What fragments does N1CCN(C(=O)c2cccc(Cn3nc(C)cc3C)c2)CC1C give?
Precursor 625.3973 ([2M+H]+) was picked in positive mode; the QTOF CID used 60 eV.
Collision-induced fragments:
mz 91.0546 abund 3 [C7H7+]
mz 98.0848 abund 7 [C5H10N2+]
mz 119.0501 abund 22 [C8H7O+]
mz 174.0922 abund 6 [C11H12NO+]
mz 185.1080 abund 6 [C12H13N2+]
mz 213.1027 abund 100 [C13H13N2O+]
mz 217.1347 abund 29 [C13H17N2O+]
mz 313.2028 abund 30 [C18H25N4O+]
CCS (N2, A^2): 254.6
